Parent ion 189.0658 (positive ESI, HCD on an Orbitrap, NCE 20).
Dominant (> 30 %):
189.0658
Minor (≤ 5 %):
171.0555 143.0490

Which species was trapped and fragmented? [M+H]+
From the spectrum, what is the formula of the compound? C10H8N2O2
Formula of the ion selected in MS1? C10H9N2O2+
Can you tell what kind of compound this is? Azoles
SMILES: OC(=O)c1cnc(-c2ccccc2)[nH]1
